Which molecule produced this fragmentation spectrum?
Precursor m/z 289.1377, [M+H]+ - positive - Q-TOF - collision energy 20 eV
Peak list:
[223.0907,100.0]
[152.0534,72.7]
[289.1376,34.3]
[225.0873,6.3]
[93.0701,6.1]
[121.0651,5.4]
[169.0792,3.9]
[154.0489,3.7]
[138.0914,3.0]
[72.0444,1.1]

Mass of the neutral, [M+H]+ basis: 289.1377 - 1.0073 = 288.1304 Da
With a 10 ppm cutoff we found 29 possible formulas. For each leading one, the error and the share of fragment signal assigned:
C13H21FN2O2S -1.2 ppm, 95%
C16H20N2OS +2.7 ppm, 95%
C15H22ClFO2 +4.1 ppm, 57%
C14H22FO3P +4.7 ppm, 57%
C10H22F2N2O3S -5.2 ppm, 55%
Fragment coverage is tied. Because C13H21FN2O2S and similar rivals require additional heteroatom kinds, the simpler C16H20N2OS is chosen (+2.7 ppm; RDBE 8).
Here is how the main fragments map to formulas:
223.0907 C11H15N2OS+, loss of C5H6
169.0792 C8H13N2S+, loss of C8H8O
152.0534 C8H10NS+, loss of C8H11NO
121.0651 C8H9O+, loss of C8H12N2S
93.0701 C7H9+, loss of C9H12N2OS
Cleaved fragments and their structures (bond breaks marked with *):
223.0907 *CC(*)C(=O)NC1(c2nccs2)CCCC1
169.0792 *NC1(c2nccs2)CCCC1
152.0534 *C1(c2nccs2)CCCC1
121.0651 *C(=O)C1CC2C=CC1C2
Formula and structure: C16H20N2OS; O=C(NC1(c2nccs2)CCCC1)C1CC2C=CC1C2
Isomers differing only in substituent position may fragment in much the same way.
